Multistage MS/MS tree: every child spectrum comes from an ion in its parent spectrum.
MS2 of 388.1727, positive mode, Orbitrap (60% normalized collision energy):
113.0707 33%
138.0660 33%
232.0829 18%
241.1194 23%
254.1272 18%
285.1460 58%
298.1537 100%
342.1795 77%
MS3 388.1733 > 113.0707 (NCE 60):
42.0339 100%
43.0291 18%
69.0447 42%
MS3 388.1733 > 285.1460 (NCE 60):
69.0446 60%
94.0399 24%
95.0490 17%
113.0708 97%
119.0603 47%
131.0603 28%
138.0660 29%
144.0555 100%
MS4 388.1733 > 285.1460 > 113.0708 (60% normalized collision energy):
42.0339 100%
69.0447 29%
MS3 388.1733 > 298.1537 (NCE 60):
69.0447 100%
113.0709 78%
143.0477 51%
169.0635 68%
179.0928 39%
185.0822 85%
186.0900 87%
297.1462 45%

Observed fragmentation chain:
C17H22N7O4+ -(C3H5NO3)-> C14H17N6O+
{"adduct": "[M+H]+", "formula": "C17H21N7O4", "smiles": "O=[N+]([O-])c1ccc(Nc2nc(N3CCOCC3)nc(N3CCOCC3)n2)cc1"}
